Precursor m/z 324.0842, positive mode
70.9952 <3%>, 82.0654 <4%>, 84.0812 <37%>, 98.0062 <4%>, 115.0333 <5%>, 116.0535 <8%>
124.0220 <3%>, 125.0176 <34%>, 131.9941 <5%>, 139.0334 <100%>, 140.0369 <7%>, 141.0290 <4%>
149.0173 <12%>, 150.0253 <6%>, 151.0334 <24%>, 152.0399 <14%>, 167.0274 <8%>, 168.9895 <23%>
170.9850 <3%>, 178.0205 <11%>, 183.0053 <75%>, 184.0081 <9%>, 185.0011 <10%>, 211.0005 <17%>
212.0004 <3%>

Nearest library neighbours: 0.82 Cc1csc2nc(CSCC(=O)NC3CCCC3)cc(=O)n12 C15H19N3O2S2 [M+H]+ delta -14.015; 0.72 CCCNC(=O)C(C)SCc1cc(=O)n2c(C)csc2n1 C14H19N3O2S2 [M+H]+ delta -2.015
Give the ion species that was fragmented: [M+H]+
Neutral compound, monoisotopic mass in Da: 323.0762
Based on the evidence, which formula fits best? C14H17N3O2S2
Give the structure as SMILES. Cc1csc2nc(CSC3CCCCNC3=O)cc(=O)n12
Compound: 3-[({3-methyl-5-oxo-5H-[1,3]thiazolo[3,2-a]pyrimidin-7-yl}methyl)sulfanyl]azepan-2-one
MS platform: Bruker timsTOF Pro 2
Collision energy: 60 eV
Collision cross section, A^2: 169.6
